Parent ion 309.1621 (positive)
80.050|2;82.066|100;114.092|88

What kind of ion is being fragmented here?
[M+H]+
Elemental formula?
C16H21FN2O3
Write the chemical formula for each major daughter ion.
114.092 C6H12NO+, 82.066 C5H8N+
Propose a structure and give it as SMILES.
c1(F)cccc2c1CN(C(=O)C1CC(OC)CN1C)CCO2
Which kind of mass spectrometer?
Bruker timsTOF Pro 2
Energy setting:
40 eV
CCS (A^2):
165.5
